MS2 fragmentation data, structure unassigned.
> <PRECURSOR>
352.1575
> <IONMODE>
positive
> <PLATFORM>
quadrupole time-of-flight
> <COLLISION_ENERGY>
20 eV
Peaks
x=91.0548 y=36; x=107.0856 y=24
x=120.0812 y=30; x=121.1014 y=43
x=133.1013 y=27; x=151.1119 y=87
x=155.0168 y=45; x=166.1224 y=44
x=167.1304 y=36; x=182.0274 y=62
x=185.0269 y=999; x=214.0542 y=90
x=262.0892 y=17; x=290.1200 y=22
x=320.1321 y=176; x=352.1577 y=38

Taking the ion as [M+H]+, the neutral mass is 352.1575 - 1.0073 = 351.1502 Da.
formula_candidates=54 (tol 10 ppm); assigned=C18H25NO4S; error=-0.6 ppm; rdbe=7
Which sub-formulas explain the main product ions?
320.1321 C17H22NO3S+, loss of methanol (CH4O)
214.0542 C9H12NO3S+, loss of C9H14O
185.0269 C8H9O3S+, loss of C10H17NO
182.0274 C8H8NO2S+, loss of C10H18O2
167.1304 C10H17NO+, loss of C8H9O3S
166.1224 C10H16NO+, loss of C8H10O3S
155.0168 C7H7O2S+, loss of C11H19NO2
151.1119 C10H15O+, loss of C8H11NO3S
121.1014 C9H13+, loss of C9H13NO4S
Verdict: COCc1ccccc1S(=O)(=O)N1CC2(CCOCC2)C1C1CC1 (formula C18H25NO4S).
